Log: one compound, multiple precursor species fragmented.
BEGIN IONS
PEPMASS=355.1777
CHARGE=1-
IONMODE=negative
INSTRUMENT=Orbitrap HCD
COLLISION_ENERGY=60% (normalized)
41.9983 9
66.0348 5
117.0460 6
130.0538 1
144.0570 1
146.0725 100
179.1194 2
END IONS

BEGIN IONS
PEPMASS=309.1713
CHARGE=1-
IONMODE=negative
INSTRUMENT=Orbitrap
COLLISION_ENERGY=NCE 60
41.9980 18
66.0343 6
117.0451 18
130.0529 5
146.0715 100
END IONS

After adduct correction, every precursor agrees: 310.1795 from 355.1777 as [M+HCOO]-, 310.1786 from 309.1713 as [M-H]-.
Suggest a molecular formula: C18H22N4O. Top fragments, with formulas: from the [M-H]- precursor, 146.0715 C8H8N3-, 130.0529 C8H6N2-, 117.0451 C7H5N2-, 66.0343 C4H4N-, 41.9980 CNO-. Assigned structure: CC(C)CC(C(=O)NCc1nc2ccccc2[nH]1)n1cccc1.
